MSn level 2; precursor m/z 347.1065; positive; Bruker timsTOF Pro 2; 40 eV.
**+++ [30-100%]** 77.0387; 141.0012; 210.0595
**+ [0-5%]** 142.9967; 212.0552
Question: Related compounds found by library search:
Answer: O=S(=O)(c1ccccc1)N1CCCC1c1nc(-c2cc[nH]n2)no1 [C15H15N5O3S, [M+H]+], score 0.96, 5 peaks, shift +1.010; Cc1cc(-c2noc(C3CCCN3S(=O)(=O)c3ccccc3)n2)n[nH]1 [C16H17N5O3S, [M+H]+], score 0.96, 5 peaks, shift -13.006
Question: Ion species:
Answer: [M+H]+
Question: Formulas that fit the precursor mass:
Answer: C17H18N2O4S (+1.4 ppm), C20H14F4O (+3.3 ppm), C15H23O5PS (-3.3 ppm), C13H17F2N4O3P (-4.1 ppm); 94 CHNOPSFCl formulas within 10 ppm
Question: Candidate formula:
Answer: C17H18N2O4S
Question: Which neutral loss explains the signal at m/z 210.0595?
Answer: C7H7NO2
Question: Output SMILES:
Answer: O=C(Nc1ccccc1O)C1CCCN1S(=O)(=O)c1ccccc1
